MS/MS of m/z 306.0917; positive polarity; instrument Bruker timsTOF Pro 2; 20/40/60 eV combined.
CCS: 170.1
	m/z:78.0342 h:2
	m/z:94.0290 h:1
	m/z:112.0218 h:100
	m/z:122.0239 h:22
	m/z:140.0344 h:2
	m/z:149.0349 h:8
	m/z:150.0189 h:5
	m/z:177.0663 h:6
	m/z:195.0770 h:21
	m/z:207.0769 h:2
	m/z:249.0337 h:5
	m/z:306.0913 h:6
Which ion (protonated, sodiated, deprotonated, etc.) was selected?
[M+H]+
Theoretical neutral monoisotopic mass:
305.0834
Chemical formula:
C14H15N3O3S
MS2 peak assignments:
195.0770 C9H11N2O3+, 177.0663 C9H9N2O2+, 149.0349 C7H5N2O2+, 122.0239 C6H4NO2+, 112.0218 C5H6NS+
Notes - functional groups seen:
carboxylic acid; amide; pyridine; thiazole
Structure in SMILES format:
c1(C(=O)N(CC)CCc2nccs2)ccc(C(=O)O)cn1
Compound:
6-{ethyl[2-(1,3-thiazol-2-yl)ethyl]carbamoyl}pyridine-3-carboxylic acid
